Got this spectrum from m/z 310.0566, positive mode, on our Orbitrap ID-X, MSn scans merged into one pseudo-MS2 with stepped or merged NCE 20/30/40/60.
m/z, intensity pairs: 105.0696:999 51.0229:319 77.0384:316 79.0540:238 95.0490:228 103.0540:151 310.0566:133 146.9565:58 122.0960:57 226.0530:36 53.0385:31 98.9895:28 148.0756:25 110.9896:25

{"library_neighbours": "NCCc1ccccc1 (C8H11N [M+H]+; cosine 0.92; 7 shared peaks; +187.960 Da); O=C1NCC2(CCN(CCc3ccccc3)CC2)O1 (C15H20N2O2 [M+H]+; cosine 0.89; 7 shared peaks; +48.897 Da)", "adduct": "[M+H]+", "candidate_formulas": "C14H15NO3S2 (0.0 ppm), C9H10F3N5O2S (-4.6 ppm), C8H13Cl2N7O2 (-4.7 ppm); 31 CHNOPSFCl formulas within 5 ppm", "formula": "C14H15NO3S2", "smiles": "O=C(CS(=O)(=O)c1cccs1)NCCc1ccccc1"}
